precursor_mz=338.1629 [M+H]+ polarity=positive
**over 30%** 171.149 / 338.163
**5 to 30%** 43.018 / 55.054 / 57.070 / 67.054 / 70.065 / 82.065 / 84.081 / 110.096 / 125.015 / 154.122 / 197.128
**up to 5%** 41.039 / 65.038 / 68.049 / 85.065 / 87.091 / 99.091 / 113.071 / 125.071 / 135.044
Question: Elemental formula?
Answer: C17H24ClN3O2
Question: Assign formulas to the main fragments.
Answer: 197.128 C10H17N2O2+; 171.149 C9H19N2O+; 154.122 C9H16NO+; 110.096 C7H12N+; 70.065 C4H8N+; 67.054 C5H7+; 57.070 C4H9+; 55.054 C4H7+
Question: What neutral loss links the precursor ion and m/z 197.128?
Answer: C7H8ClN
Question: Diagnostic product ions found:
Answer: 125.015 = chlorobenzyl, 70.065 = pyrrolinium (proline/pyrrolidine immonium), 57.070 = butyl cation
Question: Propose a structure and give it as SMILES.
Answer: C(NC(=O)NC1CCN(C2CCOCC2)C1)c1ccc(Cl)cc1
Question: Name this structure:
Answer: 1-[(4-Chlorophenyl)methyl]-3-[1-(oxan-4-yl)pyrrolidin-3-yl]urea
Question: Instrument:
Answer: Orbitrap ID-X, MSn scans merged into one pseudo-MS2
Question: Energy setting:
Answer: NCE 20/30/40/60 merged
